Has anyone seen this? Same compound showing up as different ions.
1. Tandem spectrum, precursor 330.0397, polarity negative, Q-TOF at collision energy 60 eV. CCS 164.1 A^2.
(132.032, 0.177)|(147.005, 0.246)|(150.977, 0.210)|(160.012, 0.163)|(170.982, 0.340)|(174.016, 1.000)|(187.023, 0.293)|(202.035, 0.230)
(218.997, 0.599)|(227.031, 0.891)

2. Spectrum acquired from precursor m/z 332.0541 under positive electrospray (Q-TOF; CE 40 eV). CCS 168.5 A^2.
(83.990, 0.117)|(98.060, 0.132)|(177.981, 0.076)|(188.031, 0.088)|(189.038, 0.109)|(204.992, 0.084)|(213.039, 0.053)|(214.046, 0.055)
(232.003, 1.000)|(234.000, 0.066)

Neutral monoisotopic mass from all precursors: 331.0470 from 330.0397 as [M-H]-; 331.0468 from 332.0541 as [M+H]+.
{"formula": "C10H8F3N7OS", "fragments": "from the [M+H]+ precursor, 189.038 C6H4F3N4+", "smiles": "COCc1nnc(Sc2cc(C(F)(F)F)nc3ncnn23)[nH]1", "name": "3-(methoxymethyl)-5-{[5-(trifluoromethyl)-[1,2,4]triazolo[1,5-a]pyrimidin-7-yl]sulfanyl}-4H-1,2,4-triazole"}
